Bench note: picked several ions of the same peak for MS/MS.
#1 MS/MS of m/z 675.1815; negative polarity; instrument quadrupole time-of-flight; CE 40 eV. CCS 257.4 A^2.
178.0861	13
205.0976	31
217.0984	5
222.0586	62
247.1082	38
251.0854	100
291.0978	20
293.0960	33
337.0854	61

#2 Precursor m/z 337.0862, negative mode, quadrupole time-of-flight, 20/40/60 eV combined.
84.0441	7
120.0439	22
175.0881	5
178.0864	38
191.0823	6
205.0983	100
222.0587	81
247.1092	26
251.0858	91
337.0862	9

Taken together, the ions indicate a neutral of 338.0944 from 675.1815 as [2M-H]-; 338.0935 from 337.0862 as [M-H]-.
- Based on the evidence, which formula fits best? C15H18N2O5S
- What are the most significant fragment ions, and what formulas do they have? from the [2M-H]- precursor, 251.0854 C12H15N2O2S-, 222.0586 C11H12NO2S-, 217.0984 C12H13N2O2-, 205.0976 C11H13N2O2-, 178.0861 C10H12NO2-
- Annotated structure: COc1ccc(CNC(=O)C2CSCN2C(C)=O)cc1C(=O)O
- Best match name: 5-{[(3-acetyl-1,3-thiazolidin-4-yl)formamido]methyl}-2-methoxybenzoic acid
